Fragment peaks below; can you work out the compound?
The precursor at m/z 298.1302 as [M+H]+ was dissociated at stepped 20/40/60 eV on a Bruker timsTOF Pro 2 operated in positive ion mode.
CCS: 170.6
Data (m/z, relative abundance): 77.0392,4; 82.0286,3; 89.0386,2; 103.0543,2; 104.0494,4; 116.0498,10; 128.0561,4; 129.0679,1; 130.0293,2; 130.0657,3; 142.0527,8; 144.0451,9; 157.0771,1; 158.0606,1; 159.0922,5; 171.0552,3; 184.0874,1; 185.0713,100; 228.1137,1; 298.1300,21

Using [M+H]+, the arithmetic 298.1302 - 1.0073 gives 297.1229 Da for M.
formula_candidates=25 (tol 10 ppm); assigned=C15H15N5O2; error=+1.2 ppm; rdbe=11
Fragment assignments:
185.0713 C11H9N2O+, loss of C4H7N3O
159.0922 C10H11N2+, loss of C5H5N3O2
142.0527 C9H6N2+, loss of C6H10N3O2
82.0286 C4H4NO+, loss of C11H12N4O
77.0392 C6H5+, loss of C9H11N5O2; phenyl
Solution: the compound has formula C15H15N5O2 and SMILES CC(NC(=O)c1cn(C)nc1-c1ccccc1)c1ncon1.
